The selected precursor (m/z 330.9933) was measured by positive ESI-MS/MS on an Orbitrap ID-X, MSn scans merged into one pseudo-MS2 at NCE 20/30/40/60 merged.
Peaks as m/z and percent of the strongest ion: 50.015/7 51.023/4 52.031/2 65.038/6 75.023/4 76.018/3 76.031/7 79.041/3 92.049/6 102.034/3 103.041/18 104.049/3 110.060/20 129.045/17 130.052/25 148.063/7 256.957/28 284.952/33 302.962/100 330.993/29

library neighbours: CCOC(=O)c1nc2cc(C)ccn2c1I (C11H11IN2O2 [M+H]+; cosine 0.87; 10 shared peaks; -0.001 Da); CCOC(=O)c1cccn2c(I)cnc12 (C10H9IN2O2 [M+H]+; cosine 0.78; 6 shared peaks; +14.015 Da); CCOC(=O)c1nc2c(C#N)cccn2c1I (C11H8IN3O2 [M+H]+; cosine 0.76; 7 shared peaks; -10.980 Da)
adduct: [M+H]+
formula: C11H11IN2O2
rdbe: 7
smiles: CCOC(=O)c1nc2ccc(C)cn2c1I
